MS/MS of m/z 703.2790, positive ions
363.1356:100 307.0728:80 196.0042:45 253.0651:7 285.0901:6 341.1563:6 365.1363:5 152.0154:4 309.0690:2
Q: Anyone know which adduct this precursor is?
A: [2M+Na]+
Q: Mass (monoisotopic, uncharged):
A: 340.1457
Q: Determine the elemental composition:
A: C16H24N2O4S
Q: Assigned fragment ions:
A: 285.0901 C12H17N2O4S+; 152.0154 C7H6NOS+
Q: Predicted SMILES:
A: COCc1ncsc1C(=O)N1CCCCC1C(=O)OC(C)(C)C
Q: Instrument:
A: Bruker timsTOF Pro 2
Q: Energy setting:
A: stepped 20/40/60 eV
Q: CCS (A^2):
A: 250.1
